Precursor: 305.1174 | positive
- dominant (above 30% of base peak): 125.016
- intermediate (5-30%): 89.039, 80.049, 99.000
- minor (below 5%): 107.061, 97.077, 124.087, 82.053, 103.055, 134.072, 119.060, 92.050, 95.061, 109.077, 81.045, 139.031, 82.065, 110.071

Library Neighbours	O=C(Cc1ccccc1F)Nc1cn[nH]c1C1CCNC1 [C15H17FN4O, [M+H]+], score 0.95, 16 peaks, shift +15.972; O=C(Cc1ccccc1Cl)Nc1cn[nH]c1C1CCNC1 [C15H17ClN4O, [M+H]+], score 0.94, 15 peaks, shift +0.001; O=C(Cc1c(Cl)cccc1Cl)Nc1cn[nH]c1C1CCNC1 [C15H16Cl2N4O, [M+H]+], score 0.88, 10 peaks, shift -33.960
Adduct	[M+H]+
Formula	C15H17ClN4O
Precursor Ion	C15H18ClN4O+
Fragments	125.016 C7H6Cl+; 124.087 C6H10N3+; 107.061 C6H7N2+; 89.039 C7H5+; 82.053 C4H6N2+
Diagnostic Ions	125.016 = chlorobenzyl
Smiles	O=C(Cc1ccc(Cl)cc1)Nc1cn[nH]c1C1CCNC1
Instrument	Bruker timsTOF Pro 2
Collision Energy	60 eV
Ccs	172.0
